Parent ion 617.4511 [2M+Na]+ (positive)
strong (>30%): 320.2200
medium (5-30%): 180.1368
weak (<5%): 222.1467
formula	C17H31NO3
groups	amide; alcohol; methoxy
smiles	COCCC1CCCCN(C(=O)CC2(O)CCCCC2)C1
instrument	Bruker timsTOF Pro 2
collision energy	60 eV
ccs	251.6
